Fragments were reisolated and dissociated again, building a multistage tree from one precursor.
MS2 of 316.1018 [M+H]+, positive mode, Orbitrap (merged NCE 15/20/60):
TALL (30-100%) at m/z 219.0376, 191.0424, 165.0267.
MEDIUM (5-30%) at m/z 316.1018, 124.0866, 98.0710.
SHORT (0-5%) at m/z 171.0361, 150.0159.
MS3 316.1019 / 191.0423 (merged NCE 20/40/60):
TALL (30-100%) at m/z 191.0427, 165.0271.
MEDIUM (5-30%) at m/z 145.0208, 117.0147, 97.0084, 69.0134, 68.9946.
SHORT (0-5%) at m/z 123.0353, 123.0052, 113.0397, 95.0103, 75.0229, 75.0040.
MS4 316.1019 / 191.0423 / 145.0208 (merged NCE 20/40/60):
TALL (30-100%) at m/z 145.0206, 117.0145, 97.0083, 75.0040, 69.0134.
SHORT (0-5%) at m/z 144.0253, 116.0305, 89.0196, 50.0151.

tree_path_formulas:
C12H13F3N5O2+, minus C5H7N3O gives C7H6F3N2O+, minus C2H3F gives C5H3F2N2O+
Q: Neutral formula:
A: C12H12F3N5O2
Q: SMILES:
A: CC(C(=O)Nc1cnn(C)c1)n1nc(C(F)(F)F)ccc1=O
